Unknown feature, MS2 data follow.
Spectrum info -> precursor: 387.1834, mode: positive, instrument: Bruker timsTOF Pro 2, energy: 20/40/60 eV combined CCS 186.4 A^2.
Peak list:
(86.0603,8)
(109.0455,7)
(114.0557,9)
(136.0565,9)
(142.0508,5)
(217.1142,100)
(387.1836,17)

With [M+H]+ as the ion type, we get M = 387.1834 - 1.0073 = 386.1761.
Mass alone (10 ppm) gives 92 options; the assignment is C20H23FN4O3, error +1.8 ppm, RDBE 11.
Peak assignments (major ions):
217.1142 C13H14FN2+, loss of C7H10N2O3
142.0508 C6H8NO3+, loss of C14H16FN3
114.0557 C5H8NO2+, loss of C15H16FN3O
109.0455 C7H6F+, loss of C13H18N4O3; fluorobenzyl
86.0603 C4H8NO+, loss of C16H16FN3O2
Structure: CC1(C)CN(C(=O)CN2CCOCC2=O)C1c1nccn1-c1ccc(F)cc1 (C20H23FN4O3).
